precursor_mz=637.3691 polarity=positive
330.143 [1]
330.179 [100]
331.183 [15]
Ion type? [2M+Na]+
So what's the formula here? C16H25N3O3
Composition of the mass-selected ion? C32H50N6NaO6+
Main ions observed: 330.179 C16H25N3NaO3+
Instrument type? Bruker timsTOF Pro 2
Collision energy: 40 eV
Collision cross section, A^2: 252.6
